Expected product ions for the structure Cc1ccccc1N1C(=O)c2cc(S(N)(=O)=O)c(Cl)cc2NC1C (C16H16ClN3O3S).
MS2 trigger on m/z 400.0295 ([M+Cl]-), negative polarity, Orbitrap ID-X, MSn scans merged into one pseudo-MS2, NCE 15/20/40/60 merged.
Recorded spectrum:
S 30-100%: m/z 364.0512
M 5-30%: m/z 77.9652 152.0267 230.9990 256.9782
W 0-5%: m/z 126.0112 176.9980
